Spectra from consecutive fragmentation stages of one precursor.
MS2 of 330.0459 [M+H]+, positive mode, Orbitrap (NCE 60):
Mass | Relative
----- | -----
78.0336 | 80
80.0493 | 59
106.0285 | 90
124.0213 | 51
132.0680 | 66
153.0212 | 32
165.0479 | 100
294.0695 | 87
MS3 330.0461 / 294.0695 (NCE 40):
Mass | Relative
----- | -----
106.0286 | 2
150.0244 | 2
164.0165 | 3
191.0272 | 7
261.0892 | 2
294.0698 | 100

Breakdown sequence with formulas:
C16H13ClN3OS+, minus ClH gives C16H12N3OS+
What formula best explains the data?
C16H12ClN3OS
Enter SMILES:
Cc1nc(Nc2ccc(Cl)cc2)sc1C(=O)c1ccncc1
